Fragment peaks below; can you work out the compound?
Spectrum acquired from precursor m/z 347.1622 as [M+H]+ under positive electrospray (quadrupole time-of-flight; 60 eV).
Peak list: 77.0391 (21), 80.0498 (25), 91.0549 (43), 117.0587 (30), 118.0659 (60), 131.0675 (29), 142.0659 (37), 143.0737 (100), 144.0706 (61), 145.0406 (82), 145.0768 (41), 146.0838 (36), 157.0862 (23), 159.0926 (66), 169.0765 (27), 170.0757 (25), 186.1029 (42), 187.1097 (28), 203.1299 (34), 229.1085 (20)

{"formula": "C19H18N6O", "groups": "amide, benzene ring, pyridine, pyrazole", "name": "N-{[6-(3,5-dimethyl-1H-pyrazol-1-yl)pyridin-3-yl]methyl}-1H-indazole-3-carboxamide", "smiles": "Cc1cc(C)n(-c2ccc(CNC(=O)c3n[nH]c4ccccc34)cn2)n1"}
